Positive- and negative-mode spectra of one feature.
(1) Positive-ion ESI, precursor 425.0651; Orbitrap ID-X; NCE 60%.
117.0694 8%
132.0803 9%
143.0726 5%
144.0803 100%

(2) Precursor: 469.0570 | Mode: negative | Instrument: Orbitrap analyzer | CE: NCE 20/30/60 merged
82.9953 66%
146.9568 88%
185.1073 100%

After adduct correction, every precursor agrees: 424.0578 from 425.0651 as [M+H]+, 424.0588 from 469.0570 as [M+HCOO]-.
Formula: C18H20N2O4S3
Fragments: from the [M+H]+ precursor, 144.0803 C10H10N+; 143.0726 C10H9N+; 132.0803 C9H10N+
Smiles: O=S1(=O)CC(NCCc2c[nH]c3ccccc23)C(S(=O)(=O)c2cccs2)C1
